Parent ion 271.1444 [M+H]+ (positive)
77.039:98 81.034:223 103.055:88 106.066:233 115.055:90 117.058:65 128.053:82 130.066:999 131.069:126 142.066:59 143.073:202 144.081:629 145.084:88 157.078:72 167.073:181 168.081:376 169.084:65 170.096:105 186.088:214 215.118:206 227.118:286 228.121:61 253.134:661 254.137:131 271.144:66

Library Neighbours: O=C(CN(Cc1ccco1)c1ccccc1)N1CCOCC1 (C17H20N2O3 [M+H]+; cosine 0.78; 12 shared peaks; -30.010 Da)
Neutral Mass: 270.1368
Candidate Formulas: C16H18N2O2 (+1.1 ppm), C14H23O3P (-5.0 ppm), C9H23N2O5P (+9.9 ppm); 21 CHNOPSFCl formulas within 10 ppm
Formula: C16H18N2O2
Precursor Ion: C16H19N2O2+
Smiles: C=CCNC(=O)CN(Cc1ccco1)c1ccccc1
Instrument: Bruker timsTOF Pro 2
Collision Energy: stepped 20/40/60 eV
Ccs: 164.2
